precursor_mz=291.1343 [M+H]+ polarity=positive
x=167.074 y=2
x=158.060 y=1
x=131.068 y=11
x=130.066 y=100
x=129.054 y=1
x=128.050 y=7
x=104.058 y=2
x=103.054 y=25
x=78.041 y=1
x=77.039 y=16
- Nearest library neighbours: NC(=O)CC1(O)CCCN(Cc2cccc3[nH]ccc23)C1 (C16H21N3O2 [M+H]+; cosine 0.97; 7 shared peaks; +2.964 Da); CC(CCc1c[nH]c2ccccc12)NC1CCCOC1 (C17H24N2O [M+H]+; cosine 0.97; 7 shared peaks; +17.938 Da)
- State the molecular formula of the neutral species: C15H18N2O4
- Which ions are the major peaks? 130.066 C9H8N+; 128.050 C9H6N+; 77.039 C6H5+
- Determine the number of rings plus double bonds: 8
- What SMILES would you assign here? COCCC(NC(=O)Cc1c[nH]c2ccccc12)C(=O)O
- Which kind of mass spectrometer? Bruker timsTOF Pro 2
- Which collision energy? 60 eV
- CCS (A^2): 165.0
